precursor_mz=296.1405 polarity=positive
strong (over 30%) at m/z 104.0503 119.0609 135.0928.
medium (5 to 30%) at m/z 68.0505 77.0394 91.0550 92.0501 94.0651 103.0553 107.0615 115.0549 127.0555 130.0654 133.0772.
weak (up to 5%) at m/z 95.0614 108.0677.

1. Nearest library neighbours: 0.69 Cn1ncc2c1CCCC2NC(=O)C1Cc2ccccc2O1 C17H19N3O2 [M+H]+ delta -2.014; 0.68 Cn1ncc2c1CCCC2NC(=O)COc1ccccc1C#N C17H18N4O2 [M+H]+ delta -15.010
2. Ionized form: [M+H]+
3. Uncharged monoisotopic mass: 295.1321
4. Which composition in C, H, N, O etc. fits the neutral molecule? C17H17N3O2
5. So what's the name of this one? 2-cyclopropyl-N-(3-phenyloxetan-3-yl)pyrimidine-4-carboxamide
6. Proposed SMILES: O=C(NC1(c2ccccc2)COC1)c1ccnc(C2CC2)n1
7. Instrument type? Bruker timsTOF Pro 2
8. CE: 60 eV
